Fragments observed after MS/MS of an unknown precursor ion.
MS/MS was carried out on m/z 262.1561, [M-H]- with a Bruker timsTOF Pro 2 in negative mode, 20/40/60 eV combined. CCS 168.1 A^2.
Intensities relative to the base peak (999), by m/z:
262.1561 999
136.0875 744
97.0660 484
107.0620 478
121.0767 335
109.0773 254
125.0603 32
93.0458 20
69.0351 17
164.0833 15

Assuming [M-H]-, what neutral mass results? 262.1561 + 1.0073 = 263.1634 Da.
Of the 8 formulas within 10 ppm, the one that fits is C14H21N3O2 (0.0 ppm, RDBE 6).
Fragments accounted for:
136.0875 C7H10N3-, loss of C7H10O2
121.0767 C7H9N2-, loss of C7H11NO2
109.0773 C6H9N2-, loss of C8H11NO2
107.0620 C6H7N2-, loss of C8H13NO2
97.0660 C6H9O-, loss of C8H11N3O
Candidate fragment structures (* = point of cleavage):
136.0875 *NCc1cc(C)nc(C)n1
121.0767 *Cc1cc(C)nc(C)n1
109.0773 *c1cc(C)nc(C)n1
107.0620 *c1cc(C)nc(C)n1
Name: 2-cyclobutyl-N-[(2,6-dimethylpyrimidin-4-yl)methyl]-2-hydroxypropanamide; Formula: C14H21N3O2; SMILES: Cc1cc(CNC(=O)C(C)(O)C2CCC2)nc(C)n1
